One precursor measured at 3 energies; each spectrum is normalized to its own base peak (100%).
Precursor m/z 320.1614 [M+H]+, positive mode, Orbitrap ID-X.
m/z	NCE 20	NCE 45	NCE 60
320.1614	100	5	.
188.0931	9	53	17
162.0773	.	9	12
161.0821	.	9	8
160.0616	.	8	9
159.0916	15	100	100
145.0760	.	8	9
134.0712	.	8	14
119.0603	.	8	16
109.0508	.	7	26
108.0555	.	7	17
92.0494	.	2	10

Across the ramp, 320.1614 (C17H18N7+) is the base peak at the low end and 159.0916 (C10H11N2+) at the high end.
Write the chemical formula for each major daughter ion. 188.0931 C9H10N5+, 162.0773 C7H8N5+, 159.0916 C10H11N2+, 119.0603 C7H7N2+
Elemental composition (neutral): C17H17N7
Output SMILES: Cc1cc(N2CC(n3c(C)nc4ccccc43)C2)n2ncnc2n1
